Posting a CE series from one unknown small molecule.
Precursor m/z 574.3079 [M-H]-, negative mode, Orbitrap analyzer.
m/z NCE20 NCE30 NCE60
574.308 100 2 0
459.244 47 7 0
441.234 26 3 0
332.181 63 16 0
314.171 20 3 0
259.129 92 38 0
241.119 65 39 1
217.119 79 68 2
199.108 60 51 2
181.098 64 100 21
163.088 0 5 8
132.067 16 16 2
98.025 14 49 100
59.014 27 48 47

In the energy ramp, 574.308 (C25H44N5O10-) starts as the base peak and 98.025 (C4H4NO2-) ends as it.
Label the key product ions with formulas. 459.244 C20H35N4O8-; 441.234 C20H33N4O7-; 314.171 C14H24N3O5-; 259.129 C11H19N2O5-; 241.119 C11H17N2O4-; 217.119 C9H17N2O4-; 199.108 C9H15N2O3-; 181.098 C9H13N2O2-. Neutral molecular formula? C25H45N5O10. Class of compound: Fatty Acyls / Fatty amides. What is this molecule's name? MFO-1. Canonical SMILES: CC(=O)N(O)CCCCCNC(=O)CCC(=O)N(O)CCCCCNC(=O)CCC(=O)N(O)CCCCC(=O)O.
